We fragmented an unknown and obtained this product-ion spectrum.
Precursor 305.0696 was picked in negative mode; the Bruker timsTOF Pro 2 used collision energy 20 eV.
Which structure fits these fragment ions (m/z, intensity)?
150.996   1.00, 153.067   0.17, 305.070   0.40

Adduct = [M-H]-
Formula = C15H15ClN2O3
Rdbe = 9
Smiles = CC1NC(=O)CCC1NC(=O)c1c(Cl)oc2ccccc12
Name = 2-chloro-N-(2-methyl-6-oxopiperidin-3-yl)-1-benzofuran-3-carboxamide
